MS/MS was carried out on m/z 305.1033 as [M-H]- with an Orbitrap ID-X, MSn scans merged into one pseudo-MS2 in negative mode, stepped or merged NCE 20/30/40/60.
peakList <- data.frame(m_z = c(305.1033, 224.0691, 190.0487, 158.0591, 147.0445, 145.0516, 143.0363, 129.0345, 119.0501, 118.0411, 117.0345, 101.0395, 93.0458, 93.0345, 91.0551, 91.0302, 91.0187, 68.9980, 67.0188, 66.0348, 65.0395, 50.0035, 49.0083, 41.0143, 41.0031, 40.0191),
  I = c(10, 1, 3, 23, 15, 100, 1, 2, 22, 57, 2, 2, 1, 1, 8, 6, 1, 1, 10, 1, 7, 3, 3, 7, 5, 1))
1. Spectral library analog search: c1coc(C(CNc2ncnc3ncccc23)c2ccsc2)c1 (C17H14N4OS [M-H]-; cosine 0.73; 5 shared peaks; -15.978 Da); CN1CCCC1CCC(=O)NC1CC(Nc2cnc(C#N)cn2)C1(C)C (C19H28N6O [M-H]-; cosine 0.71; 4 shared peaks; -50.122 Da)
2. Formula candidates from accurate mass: C12H22F4S2 (+2.2 ppm), C11H21F3O4S (-2.2 ppm), C9H15F5N4O2 (-3.1 ppm), C17H14N4O2 (-3.6 ppm); 24 CHNOPSFCl formulas within 5 ppm
3. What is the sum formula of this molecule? C17H14N4O2
4. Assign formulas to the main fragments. 158.0591 C8H6N4-; 147.0445 C9H7O2-; 145.0516 C7H5N4-; 119.0501 C8H7O-; 67.0188 C4H3O-
5. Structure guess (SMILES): c1coc(C(CNc2ncnc3cnccc23)c2ccco2)c1
6. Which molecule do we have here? N-[2,2-Bis(furan-2-yl)ethyl]pyrido[3,4-d]pyrimidin-4-amine
